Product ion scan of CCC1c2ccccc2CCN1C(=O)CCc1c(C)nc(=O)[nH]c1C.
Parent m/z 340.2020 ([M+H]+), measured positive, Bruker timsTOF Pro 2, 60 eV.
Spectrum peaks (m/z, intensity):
137.0716 / 100 C7H9N2O+; 117.0707 / 18 C9H9+; 151.0876 / 18 C8H11N2O+; 95.0617 / 12 C5H7N2+; 145.1022 / 12 C11H13+; 91.0549 / 10 C7H7+; 109.0768 / 10 C6H9N2+; 96.0449 / 10 C5H6NO+; 94.0659 / 9 C6H8N+; 105.0709 / 8 C8H9+; 130.0769 / 7 C10H10+; 115.0549 / 7 C9H7+; 179.0822 / 6 C9H11N2O2+; 128.0623 / 4 C10H8+; 124.0635 / 4 C6H8N2O+; 82.0660 / 3 C5H8N+; 108.0812 / 3 C7H10N+; 160.1130 / 3 C11H14N+; 143.0858 / 3 C11H11+; 103.0550 / 3 C8H7+
